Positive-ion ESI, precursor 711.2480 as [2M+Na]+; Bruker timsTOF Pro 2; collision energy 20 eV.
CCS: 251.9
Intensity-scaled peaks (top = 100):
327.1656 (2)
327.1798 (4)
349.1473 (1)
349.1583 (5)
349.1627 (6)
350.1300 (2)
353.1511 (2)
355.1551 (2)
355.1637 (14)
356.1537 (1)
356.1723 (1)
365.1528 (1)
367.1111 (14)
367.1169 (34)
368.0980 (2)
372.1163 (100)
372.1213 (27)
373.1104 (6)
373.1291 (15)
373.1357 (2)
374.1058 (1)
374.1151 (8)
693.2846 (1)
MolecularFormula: C17H17FN4O3.
